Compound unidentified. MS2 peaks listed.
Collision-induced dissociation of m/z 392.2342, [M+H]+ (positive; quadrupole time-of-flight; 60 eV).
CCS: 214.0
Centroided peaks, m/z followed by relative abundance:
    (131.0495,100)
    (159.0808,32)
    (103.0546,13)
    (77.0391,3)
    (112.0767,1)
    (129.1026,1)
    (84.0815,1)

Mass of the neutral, [M+H]+ basis: 392.2342 - 1.0073 = 391.2269 Da
Formula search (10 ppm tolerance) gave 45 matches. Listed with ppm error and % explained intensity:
C21H30FN3O3 -0.5 ppm, 100%
C24H29N3O2 +2.4 ppm, 100%
C21H33N3O2S -6.2 ppm, 100%
C17H26FN9O +6.4 ppm, 100%
C21H30FN3O3 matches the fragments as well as C24H29N3O2; still, the formula is C24H29N3O2 (+2.4 ppm, RDBE 12).
Key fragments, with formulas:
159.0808 C11H11O+, loss of C13H19N3O
131.0495 C9H7O+, loss of C15H23N3O
103.0546 C8H7+, loss of C16H23N3O2
Give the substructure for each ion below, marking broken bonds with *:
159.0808 *C(=O)c1ccc(C2CCC2)cc1
The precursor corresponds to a C24H29N3O2 species with structure NC(=O)C1CCCN(Cc2ccc(NC(=O)c3ccc(C4CCC4)cc3)cc2)C1.
Similar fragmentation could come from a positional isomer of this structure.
